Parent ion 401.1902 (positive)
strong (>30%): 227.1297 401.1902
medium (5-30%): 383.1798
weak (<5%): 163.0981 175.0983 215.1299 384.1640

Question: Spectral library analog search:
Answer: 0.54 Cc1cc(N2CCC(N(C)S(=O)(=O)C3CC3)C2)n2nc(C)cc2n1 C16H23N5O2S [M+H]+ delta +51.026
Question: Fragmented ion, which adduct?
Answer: [M+H]+
Question: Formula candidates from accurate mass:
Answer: C14H27ClF6N4 (+0.2 ppm), C20H22F2N6O (+1.5 ppm), C19H35ClF2S2 (-1.9 ppm), C25H24F4 (+3.8 ppm), C17H35Cl2N2O2P (+4.0 ppm); 56 CHNOPSFCl formulas within 5 ppm
Question: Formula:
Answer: C20H22F2N6O
Question: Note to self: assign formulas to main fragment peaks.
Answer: 383.1798 C20H21F2N6+, 175.0983 C9H11N4+, 163.0981 C8H11N4+
Question: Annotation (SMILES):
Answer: CCc1c[nH]c2ncnc(N3CCC(N)(CNC(=O)c4ccc(F)cc4F)C3)c12
Question: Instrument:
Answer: Orbitrap ID-X
Question: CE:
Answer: NCE 20%
